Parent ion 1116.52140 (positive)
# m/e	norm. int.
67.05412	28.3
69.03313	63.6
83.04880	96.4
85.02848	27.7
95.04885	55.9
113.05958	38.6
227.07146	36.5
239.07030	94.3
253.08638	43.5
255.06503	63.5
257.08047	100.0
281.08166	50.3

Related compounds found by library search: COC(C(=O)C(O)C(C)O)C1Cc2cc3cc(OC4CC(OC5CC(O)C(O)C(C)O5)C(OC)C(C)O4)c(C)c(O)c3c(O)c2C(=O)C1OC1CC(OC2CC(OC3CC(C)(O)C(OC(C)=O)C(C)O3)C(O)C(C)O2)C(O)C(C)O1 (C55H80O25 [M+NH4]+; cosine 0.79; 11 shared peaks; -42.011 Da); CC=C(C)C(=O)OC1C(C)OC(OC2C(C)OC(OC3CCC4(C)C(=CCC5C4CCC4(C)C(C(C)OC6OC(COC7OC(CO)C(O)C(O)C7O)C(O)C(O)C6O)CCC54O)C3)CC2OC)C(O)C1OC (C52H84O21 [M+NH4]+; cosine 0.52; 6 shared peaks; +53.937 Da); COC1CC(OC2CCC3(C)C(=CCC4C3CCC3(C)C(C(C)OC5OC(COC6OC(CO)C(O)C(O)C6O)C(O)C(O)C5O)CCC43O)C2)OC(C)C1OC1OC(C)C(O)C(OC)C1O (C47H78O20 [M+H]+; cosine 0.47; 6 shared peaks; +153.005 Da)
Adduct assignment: [M+NH4]+
What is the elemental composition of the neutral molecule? C53H78O24
Product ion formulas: 113.05958 C6H9O2+; 95.04885 C6H7O+; 83.04880 C5H7O+; 69.03313 C4H5O+; 67.05412 C5H7+
Class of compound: Organic oxygen compounds > Organooxygen compounds > Carbohydrates and carbohydrate conjugates
Q: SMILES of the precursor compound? COC(C(=O)C(O)C(C)O)C1Cc2cc3cc(OC4CC(OC5CC(O)C(O)C(C)O5)C(OC)C(C)O4)c(C)c(O)c3c(O)c2C(=O)C1OC1CC(OC2CC(OC3CC(C)(O)C(O)C(C)O3)C(O)C(C)O2)C(O)C(C)O1
Instrument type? Orbitrap ID-X
CE: 60% (normalized)
